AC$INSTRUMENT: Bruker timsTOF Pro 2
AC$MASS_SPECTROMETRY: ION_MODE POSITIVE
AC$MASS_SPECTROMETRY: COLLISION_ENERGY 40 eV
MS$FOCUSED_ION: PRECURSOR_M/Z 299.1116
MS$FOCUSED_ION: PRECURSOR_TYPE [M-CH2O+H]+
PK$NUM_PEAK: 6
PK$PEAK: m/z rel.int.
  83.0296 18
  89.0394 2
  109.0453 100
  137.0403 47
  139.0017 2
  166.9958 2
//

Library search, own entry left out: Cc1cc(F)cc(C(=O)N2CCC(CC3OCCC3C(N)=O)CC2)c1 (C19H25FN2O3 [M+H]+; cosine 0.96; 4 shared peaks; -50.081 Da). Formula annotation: C16H21FO4S. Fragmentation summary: 137.0403 C8H6FO+; 109.0453 C7H6F+; 83.0296 C5H4F+. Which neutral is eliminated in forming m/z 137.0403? C7H14O2S. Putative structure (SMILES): O=S(=O)(Cc1cc(F)cc2c1OCOC2)CC1CCCCC1.
